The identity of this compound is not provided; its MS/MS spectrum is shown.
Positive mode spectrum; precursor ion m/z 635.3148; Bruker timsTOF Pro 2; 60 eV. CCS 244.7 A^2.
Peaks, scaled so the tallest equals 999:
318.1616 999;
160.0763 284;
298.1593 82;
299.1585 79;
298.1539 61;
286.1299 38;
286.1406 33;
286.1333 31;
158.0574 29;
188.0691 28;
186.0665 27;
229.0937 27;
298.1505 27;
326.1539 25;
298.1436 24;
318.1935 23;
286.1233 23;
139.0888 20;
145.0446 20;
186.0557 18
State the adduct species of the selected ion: [2M+H]+
Predicted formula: C17H20FN3O2
Candidate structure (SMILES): COc1cnc2ccccc2c1C(=O)N1CCNCC(C)(F)C1
